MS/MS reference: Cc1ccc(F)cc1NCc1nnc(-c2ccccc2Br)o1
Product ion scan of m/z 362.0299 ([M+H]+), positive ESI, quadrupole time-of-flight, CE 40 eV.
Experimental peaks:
m/z 109.0450 <5%> 138.0718 <100%> 181.9599 <5%> 182.9443 <26%> 183.9551 <6%> 224.9663 <22%>
Collision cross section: 171.4
